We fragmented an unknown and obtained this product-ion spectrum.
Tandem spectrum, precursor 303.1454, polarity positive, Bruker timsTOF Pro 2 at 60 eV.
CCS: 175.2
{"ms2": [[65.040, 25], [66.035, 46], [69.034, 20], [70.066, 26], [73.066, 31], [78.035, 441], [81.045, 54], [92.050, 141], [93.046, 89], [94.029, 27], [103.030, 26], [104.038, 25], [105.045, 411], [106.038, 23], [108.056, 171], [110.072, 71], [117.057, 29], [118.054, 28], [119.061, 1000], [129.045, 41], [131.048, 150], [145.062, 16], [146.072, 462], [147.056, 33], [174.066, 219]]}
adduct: [M+H]+
formula: C15H18N4O3
smiles: COC(=O)C1(C)CN(C(=O)c2cnc3cc(C)nn3c2C)C1
